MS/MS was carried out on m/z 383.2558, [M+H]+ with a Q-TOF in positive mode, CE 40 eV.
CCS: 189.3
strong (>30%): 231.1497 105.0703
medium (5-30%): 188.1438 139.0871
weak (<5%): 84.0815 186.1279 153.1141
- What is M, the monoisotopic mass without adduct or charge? 382.2481
- Parent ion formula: C21H31N6O+
- m/z 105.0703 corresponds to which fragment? C8H9+
- Give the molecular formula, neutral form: C21H30N6O
- Double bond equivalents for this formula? 10
- SMILES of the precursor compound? O=C(NC1CCN(CCc2ccccc2)CC1)N1CCCC(n2cncn2)C1
